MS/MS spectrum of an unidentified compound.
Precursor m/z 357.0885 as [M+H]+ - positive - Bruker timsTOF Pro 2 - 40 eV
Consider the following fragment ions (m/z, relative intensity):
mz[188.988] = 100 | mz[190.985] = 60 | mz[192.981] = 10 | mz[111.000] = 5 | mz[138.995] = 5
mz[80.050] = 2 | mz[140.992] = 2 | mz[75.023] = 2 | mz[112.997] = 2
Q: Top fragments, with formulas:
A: 188.988 C8H7Cl2O+; 138.995 C7H4ClO+; 111.000 C6H4Cl+
Q: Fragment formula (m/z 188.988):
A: C8H7Cl2O+
Q: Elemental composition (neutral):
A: C15H18Cl2N4O2
Q: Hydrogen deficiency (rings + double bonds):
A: 8
Q: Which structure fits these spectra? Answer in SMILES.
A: COc1cc(Cl)c(CN2CC(OC)C(c3c[nH]nn3)C2)cc1Cl
Q: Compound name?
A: 4-[(3S,4S)-1-[(2,5-dichloro-4-methoxyphenyl)methyl]-4-methoxypyrrolidin-3-yl]-1H-1,2,3-triazole
